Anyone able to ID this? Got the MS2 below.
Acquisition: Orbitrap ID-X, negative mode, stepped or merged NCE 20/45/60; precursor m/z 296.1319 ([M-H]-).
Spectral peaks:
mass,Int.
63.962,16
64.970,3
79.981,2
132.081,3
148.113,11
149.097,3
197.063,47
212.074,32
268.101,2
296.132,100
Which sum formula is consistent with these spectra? C15H23NO3S. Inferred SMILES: CC(C)(C)c1ccc(S(=O)(=O)NCC2(O)CCC2)cc1.
